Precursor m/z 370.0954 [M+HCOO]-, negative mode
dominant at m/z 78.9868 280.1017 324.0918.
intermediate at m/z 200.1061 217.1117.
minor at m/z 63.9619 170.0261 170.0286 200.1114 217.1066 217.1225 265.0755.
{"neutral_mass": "325.0984", "candidate_formulas": "C13H16ClF4N3 (+1.0 ppm), C15H19NO5S (-3.7 ppm), C13H18F3NO3S (+3.8 ppm), C7H19Cl2F2N7O (-7.5 ppm), C17H21Cl2NO (-8.7 ppm); 55 CHNOPSFCl formulas within 10 ppm", "formula": "C15H19NO5S", "neutral_losses": "CH2O2 (formic acid from the adduct) to 324.0918", "groups": "carboxylic acid, amide, sulfone, benzene ring", "smiles": "CC(CC(=O)Nc1cc(C(=O)O)cc(S(C)(=O)=O)c1)C1CC1", "instrument": "Bruker timsTOF Pro 2", "collision_energy": "stepped 20/40/60 eV", "ccs": "188.1"}
